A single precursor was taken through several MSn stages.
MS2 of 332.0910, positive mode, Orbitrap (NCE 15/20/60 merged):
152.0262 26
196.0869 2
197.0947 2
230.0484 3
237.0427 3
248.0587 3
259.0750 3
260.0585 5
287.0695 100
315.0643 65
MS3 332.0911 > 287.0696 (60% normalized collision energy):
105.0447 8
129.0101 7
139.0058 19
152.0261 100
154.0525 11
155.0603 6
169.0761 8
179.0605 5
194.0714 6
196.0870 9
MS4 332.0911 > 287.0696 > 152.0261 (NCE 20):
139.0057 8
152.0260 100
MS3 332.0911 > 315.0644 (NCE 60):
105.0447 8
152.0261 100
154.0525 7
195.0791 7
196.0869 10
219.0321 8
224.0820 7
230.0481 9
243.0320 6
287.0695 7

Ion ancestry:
C15H15ClN5O2+ -(CH3NO)-> C14H12ClN4O+
C15H15ClN5O2+ -(H3N)-> C15H12ClN4O2+
- Adduct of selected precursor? [M+H]+
- Provide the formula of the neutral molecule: C15H14ClN5O2
- In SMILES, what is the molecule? Cc1nn(CC(N)=O)c(=O)c2nn(-c3ccccc3Cl)c(C)c12
